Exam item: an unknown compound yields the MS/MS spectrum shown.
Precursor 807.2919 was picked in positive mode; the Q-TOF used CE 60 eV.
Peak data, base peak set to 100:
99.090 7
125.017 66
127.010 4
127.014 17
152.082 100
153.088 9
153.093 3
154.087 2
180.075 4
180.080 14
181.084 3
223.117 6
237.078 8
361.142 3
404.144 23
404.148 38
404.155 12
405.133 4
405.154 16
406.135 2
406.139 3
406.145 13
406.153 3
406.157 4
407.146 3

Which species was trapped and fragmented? [2M+H]+
Formula: C19H22ClN5O3
Which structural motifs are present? amide, lactam, benzene ring, piperazine, aryl chloride
Give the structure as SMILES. O=C(Cn1nc2n(c1=O)CCCC2)N1CCN(Cc2ccc(Cl)cc2)C(=O)C1
